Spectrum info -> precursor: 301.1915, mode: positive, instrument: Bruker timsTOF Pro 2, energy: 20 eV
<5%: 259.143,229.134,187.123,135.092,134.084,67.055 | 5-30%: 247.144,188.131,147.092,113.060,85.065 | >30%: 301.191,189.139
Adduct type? [M+H]+. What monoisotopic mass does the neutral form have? 300.1838. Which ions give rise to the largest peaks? 247.144 C14H19N2O2+, 189.139 C12H17N2+, 188.131 C12H16N2+, 147.092 C9H11N2+, 85.065 C5H9O+. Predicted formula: C18H24N2O2. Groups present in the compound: amide; aniline nitrogen; benzene ring. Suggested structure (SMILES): C1COCCC1C(=O)N1CCN(CC2CC2)c2ccccc21.
